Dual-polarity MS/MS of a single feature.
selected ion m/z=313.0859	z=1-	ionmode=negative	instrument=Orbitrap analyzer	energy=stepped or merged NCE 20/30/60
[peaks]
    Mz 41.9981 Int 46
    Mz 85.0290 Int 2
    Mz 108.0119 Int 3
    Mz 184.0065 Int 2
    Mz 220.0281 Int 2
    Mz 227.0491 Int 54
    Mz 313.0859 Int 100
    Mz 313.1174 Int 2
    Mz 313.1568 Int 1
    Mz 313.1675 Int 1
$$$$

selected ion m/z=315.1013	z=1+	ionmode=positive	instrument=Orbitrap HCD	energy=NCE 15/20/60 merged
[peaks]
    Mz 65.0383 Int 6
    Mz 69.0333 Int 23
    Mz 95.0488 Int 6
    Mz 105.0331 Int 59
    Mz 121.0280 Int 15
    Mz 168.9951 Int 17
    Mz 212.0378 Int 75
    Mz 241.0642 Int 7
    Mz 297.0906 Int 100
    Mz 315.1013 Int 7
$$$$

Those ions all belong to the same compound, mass 314.0932 from 313.0859 as [M-H]-; 314.0940 from 315.1013 as [M+H]+.
Formula	C13H18N2O5S
Fragments	from the [M-H]- precursor, 227.0491 C9H11N2O3S-; 41.9981 CNO-
Smiles	CC(CNC(=O)c1cccc(S(=O)(=O)N(C)C)c1)C(=O)O
